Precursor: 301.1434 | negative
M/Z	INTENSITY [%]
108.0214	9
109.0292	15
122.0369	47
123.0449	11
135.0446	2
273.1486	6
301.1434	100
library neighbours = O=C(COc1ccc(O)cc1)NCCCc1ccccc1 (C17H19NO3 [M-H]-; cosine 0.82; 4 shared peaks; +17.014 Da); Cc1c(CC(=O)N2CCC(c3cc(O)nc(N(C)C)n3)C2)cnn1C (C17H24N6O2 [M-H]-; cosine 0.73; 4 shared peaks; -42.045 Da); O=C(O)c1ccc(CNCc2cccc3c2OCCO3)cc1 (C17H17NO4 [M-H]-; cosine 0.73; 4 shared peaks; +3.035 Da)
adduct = [M-H]-
formula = C18H22O4
fragments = 273.1486 C17H21O3-, 123.0449 C7H7O2-, 122.0369 C7H6O2-, 109.0292 C6H5O2-, 108.0214 C6H4O2-
rdbe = 8
class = Dibenzylbutane lignans
np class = Shikimates and Phenylpropanoids / Lignans / Dibenzylbutane lignans
name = Masoprocol
smiles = CC(Cc1ccc(O)c(O)c1)C(C)Cc1ccc(O)c(O)c1
main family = Zygophyllaceae
instrument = Orbitrap ID-X, MSn scans merged into one pseudo-MS2
collision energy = NCE 20/40/45/60 merged
